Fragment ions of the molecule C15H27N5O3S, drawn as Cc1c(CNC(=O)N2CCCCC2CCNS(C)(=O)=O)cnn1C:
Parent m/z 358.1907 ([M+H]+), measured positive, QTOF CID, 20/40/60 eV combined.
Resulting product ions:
233.097|100 C9H17N2O3S+
97.077|90 C5H9N2+
155.119|77 C8H15N2O+
109.077|72 C6H9N2+
207.117|23 C8H19N2O2S+
262.123|14 C10H20N3O3S+
112.077|9 C6H10NO+
152.083|7 C7H10N3O+
